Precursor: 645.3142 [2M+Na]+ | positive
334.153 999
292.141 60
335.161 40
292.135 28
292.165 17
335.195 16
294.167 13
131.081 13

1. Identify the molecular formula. C18H21N3O2
2. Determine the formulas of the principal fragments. 334.153 C18H21N3NaO2+
3. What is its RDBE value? 10
4. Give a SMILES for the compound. Cn1ccc(CN2CCNC(=O)CC2c2ccccc2)cc1=O
5. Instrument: Bruker timsTOF Pro 2
6. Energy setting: 60 eV
7. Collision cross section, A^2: 255.0
